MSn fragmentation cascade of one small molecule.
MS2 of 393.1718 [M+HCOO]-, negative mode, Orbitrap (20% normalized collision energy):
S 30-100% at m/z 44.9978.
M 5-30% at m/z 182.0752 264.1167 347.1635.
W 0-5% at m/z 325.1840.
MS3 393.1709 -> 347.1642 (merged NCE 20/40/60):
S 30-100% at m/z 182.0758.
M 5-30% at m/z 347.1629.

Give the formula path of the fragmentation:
C17H25N6O3S- -(CH2O2)-> C16H23N6OS-
1. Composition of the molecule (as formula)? C16H24N6OS
2. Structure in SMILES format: C1CN(c2nc(C3CCCCC3)ns2)CCC1(O)c1ncnn1C
